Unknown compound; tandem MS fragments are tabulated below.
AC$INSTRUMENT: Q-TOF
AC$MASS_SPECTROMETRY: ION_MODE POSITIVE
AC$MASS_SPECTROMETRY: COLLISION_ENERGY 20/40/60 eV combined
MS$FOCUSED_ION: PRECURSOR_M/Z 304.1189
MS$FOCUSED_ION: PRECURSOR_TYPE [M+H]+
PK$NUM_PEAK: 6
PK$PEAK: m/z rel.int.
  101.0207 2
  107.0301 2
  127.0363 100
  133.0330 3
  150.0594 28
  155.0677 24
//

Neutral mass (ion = [M+H]+): 304.1189 - 1.0073 = 303.1116 Da.
35 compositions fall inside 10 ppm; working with C14H19F2NO2S (+3.9 ppm; RDBE 5).
Assigned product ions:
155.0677 C9H9F2+, loss of C5H11NO2S
150.0594 C5H12NO2S+, loss of C9H8F2
127.0363 C7H5F2+, loss of C7H15NO2S
Structural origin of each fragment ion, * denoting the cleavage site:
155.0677 *C(CC)c1ccc(F)cc1F
150.0594 *NCC1CCCS1(=O)=O
127.0363 *C(*)c1ccc(F)cc1F
The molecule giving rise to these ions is CCC(NCC1CCCS1(=O)=O)c1ccc(F)cc1F (C14H19F2NO2S).
